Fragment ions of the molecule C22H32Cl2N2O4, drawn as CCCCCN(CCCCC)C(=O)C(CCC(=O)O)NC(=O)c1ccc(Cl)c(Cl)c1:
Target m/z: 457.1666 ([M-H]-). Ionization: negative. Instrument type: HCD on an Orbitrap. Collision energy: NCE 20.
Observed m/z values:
187.967;56
188.951;93
237.982;51
255.993;47
299.982;236
385.144;50
413.176;23
457.165;999
